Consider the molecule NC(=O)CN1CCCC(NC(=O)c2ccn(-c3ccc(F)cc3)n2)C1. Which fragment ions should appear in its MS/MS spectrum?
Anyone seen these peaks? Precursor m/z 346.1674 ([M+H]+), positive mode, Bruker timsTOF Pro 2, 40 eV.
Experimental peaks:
96.081/100
141.103/31
163.040/11
164.043/8
189.047/28
272.120/11
301.147/18
CCS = 188.2
